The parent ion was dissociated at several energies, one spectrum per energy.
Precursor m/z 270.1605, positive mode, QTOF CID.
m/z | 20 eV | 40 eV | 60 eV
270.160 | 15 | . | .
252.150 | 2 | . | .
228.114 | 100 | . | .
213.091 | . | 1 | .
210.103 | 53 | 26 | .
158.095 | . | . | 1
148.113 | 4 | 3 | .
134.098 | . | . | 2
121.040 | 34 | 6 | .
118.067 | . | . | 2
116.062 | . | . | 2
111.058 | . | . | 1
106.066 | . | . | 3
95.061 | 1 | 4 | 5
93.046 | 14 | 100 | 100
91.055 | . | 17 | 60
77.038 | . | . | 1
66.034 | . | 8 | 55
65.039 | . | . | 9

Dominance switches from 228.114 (C13H14N3O+) to 93.046 (C5H5N2+) across the collision energy range.
Q: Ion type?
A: [M+H]+
Q: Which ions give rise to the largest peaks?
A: 228.114 C13H14N3O+; 210.103 C13H12N3+; 121.040 C6H5N2O+; 93.046 C5H5N2+; 91.055 C7H7+; 66.034 C4H4N+
Q: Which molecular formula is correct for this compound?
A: C16H19N3O
Q: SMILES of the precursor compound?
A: Cc1cnc(C(=O)N(c2ccccc2C)C(C)C)cn1
